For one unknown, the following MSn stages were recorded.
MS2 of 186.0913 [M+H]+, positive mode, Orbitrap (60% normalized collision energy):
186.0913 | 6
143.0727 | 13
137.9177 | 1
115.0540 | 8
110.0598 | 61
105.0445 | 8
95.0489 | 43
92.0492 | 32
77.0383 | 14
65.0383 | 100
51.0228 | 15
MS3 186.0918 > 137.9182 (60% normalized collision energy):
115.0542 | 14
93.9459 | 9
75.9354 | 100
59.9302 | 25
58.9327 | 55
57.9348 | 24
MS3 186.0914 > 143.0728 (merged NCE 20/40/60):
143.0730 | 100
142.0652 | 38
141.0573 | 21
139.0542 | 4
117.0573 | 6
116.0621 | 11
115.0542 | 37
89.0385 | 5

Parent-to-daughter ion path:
C12H12NO+ -(C2H3O)-> C10H9N+
1. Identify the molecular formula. C12H11NO
2. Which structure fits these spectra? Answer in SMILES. Cc1ccc(=O)n(-c2ccccc2)c1
3. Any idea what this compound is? Pirfenidone
